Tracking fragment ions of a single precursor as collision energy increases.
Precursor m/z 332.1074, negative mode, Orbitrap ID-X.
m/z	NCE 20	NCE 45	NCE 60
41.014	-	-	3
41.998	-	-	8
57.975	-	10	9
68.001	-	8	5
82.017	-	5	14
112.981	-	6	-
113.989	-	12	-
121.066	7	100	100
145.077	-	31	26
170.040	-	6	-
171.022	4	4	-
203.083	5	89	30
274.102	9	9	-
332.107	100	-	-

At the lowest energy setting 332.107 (C16H18N3O3S-) is the base peak; at the highest, 121.066 (C8H9O-) is.
Which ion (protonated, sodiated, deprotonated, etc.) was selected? [M-H]-. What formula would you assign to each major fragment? 121.066 C8H9O-, 113.989 C3H2N2OS-. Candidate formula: C16H19N3O3S. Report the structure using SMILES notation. Cc1cccc(C)c1OCC(=O)Nc1nnc(C2CCCO2)s1.
